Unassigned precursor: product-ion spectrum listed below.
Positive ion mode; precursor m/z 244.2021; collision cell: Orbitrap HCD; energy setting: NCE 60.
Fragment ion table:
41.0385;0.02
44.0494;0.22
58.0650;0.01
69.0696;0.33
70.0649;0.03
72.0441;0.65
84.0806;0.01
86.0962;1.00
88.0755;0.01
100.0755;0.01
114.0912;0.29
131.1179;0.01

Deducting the [M+H]+ adduct from the precursor gives 244.2021 - 1.0073 = 243.1948 Da.
Tolerance 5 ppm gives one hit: C12H25N3O2, mass error +0.6 ppm, RDBE 2.
Interpreting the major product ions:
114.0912 C6H12NO+, loss of C6H14N2O
86.0962 C5H12N+, loss of C7H14N2O2; leucine/isoleucine immonium
72.0441 C3H6NO+, loss of C9H20N2O
70.0649 C4H8N+, loss of C8H18N2O2
69.0696 C5H9+, loss of C7H17N3O2
44.0494 C2H6N+, loss of C10H20N2O2
Taken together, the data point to (2S,3S)-2-Amino-3-methyl-N-(2-morpholinoethyl)pentanamide (C12H25N3O2; CCC(C)C(N)C(=O)NCCN1CCOCC1).
WARNING: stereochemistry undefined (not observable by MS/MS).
